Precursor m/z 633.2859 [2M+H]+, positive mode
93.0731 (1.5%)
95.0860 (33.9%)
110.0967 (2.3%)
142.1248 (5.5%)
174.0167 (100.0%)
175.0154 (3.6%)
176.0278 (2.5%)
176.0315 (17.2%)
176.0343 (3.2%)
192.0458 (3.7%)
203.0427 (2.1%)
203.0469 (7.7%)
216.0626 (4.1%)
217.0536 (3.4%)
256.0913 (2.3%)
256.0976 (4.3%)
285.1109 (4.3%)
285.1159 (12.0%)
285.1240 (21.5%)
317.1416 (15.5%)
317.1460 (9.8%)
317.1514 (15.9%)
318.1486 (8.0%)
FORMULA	C15H19F3N2O2
FRAGMENTS	216.0626 C10H9F3NO+, 176.0315 C7H5F3NO+, 174.0167 C7H3F3NO+, 95.0860 C7H11+
RDBE	6
SMILES	COCC1(C)CCN(C(=O)c2ccc(C(F)(F)F)nc2)CC1
INSTRUMENT	Bruker timsTOF Pro 2
COLLISION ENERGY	60 eV
CCS	246.9
